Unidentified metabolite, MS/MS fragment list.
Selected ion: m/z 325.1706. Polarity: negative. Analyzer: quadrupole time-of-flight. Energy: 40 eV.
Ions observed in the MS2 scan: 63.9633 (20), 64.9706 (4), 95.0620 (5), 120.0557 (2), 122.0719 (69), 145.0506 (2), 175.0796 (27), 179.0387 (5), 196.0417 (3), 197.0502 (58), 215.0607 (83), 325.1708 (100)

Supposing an [M-H]- ion, M works out to 325.1706 + 1.0073 = 326.1779 Da.
Candidates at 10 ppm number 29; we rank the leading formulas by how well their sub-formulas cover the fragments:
C15H26N4O2S +0.7 ppm, 99%
C13H28FN2O4P +2.5 ppm, 90%
C11H22N10S +8.9 ppm, 81%
Checked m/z 63.9633 again - fits O2S- under C15H26N4O2S, nothing fits under C13H28FN2O4P.
Final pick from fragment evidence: C15H26N4O2S, at +0.7 ppm, RDBE 5.
Annotated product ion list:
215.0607 C7H11N4O2S-, loss of C8H14
197.0502 C7H9N4OS-, loss of C8H16O
179.0387 C7H7N4S-, loss of C8H18O2
175.0796 C8H15O2S-, loss of C7H10N4
122.0719 C6H8N3-, loss of C9H17NO2S
64.9706 HO2S-, loss of C15H24N4
63.9633 O2S-, loss of C15H25N4
Correct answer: O=S(=O)(CCC1CCCCC1)NCc1nnc2n1CCCC2 with formula C15H26N4O2S
